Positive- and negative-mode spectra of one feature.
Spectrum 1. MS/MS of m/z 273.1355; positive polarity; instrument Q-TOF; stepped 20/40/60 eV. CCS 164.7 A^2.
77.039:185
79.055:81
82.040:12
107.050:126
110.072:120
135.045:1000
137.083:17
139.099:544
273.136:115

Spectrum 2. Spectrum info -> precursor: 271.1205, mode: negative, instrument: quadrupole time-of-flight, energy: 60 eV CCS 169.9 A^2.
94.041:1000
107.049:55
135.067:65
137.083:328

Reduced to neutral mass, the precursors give 272.1282 from 273.1355 as [M+H]+, 272.1278 from 271.1205 as [M-H]-.
formula	C14H16N4O2
fragments	from the [M+H]+ precursor, 139.099 C6H11N4+; 135.045 C8H7O2+; 110.072 C5H8N3+; 107.050 C7H7O+; 77.039 C6H5+
smiles	Cc1cc(C(=O)N2CCC(c3nnc[nH]3)C2)ccc1O
